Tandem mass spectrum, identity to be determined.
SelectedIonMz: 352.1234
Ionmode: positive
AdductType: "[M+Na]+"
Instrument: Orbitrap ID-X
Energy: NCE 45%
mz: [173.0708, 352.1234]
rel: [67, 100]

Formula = C15H18F3N3O2
Groups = amide, pyridine, morpholine, pyrrolidine, trifluoromethyl
Smiles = O=C(C1CN(c2cccc(C(F)(F)F)n2)CCO1)N1CCCC1
